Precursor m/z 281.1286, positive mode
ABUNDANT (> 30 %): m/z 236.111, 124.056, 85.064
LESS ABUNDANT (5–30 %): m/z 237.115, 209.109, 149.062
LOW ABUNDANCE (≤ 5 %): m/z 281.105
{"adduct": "[M+H]+", "candidate_formulas": "C14H17FN2O3 (-3.6 ppm), C15H21O3P (-5.4 ppm), C16H21ClO2 (-6.0 ppm); 24 CHNOPSFCl formulas within 10 ppm", "formula": "C14H17FN2O3", "smiles": "NC(=O)C(NC(=O)C1CCCCO1)c1ccc(F)cc1", "instrument": "Bruker timsTOF Pro 2", "collision_energy": "20 eV", "ccs": "162.8"}
